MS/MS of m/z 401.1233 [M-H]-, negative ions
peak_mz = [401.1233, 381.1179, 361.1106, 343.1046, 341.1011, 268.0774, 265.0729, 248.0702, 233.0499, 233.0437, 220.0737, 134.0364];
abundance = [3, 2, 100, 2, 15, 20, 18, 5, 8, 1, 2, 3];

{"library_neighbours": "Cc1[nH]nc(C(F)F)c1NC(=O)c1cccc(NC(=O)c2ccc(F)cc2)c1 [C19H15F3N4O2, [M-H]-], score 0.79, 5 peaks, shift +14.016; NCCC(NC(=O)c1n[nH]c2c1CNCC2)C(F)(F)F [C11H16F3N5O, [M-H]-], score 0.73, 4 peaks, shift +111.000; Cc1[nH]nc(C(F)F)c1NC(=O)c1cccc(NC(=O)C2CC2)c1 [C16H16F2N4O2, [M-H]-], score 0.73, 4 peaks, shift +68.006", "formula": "C20H17F3N4O2", "fragments": "361.1106 C20H14FN4O2-, 341.1011 C18H12F3N4-, 265.0729 C14H9N4O2-", "smiles": "Cc1ccc(C(=O)Nc2c(C(F)F)n[nH]c2C)cc1NC(=O)c1ccccc1F", "instrument": "Bruker timsTOF Pro 2", "collision_energy": "20/40/60 eV combined", "ccs": "204.6"}
